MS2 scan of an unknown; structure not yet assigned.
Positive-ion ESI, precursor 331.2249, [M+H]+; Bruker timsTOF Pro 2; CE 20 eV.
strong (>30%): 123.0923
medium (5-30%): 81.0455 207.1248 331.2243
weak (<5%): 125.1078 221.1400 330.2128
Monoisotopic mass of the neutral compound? 330.2168. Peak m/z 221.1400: C11H17N4O+. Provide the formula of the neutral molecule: C17H26N6O. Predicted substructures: amide; tertiary amine; pyrrolidine; pyrazole. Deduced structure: CNC(=O)C1CN(Cc2cnn(C(C)C)c2)CC1c1cnn(C)c1.
